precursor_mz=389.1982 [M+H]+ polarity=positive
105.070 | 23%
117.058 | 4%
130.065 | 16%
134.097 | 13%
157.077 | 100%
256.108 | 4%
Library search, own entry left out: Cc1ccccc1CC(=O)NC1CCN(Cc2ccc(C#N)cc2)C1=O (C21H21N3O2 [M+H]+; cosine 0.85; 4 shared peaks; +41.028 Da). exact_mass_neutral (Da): 388.1899. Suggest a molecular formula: C23H24N4O2. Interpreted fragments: 157.077 C10H9N2+, 134.097 C9H12N+, 130.065 C9H8N+, 117.058 C8H7N+, 105.070 C8H9+. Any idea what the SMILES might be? O=C(NCc1ccccc1-n1cccn1)C1CC(=O)N(CCc2ccccc2)C1. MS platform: Bruker timsTOF Pro 2. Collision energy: 40 eV. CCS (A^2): 188.3.
